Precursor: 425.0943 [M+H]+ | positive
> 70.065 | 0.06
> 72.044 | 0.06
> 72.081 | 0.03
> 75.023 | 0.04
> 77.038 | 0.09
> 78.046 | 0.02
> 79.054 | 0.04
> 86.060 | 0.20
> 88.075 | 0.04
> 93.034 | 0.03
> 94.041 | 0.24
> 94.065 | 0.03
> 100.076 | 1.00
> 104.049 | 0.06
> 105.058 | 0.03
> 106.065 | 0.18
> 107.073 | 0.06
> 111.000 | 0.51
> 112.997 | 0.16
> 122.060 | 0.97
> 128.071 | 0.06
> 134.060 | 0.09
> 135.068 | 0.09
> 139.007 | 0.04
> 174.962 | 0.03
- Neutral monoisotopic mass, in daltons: 424.0860
- State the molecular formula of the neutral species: C19H21ClN2O5S
- How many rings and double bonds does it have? 10
- Write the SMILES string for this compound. CN(c1ccc(OCC(=O)N2CCOCC2)cc1)S(=O)(=O)c1ccc(Cl)cc1
- Instrument: Bruker timsTOF Pro 2
- Which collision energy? 60 eV
- CCS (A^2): 208.4
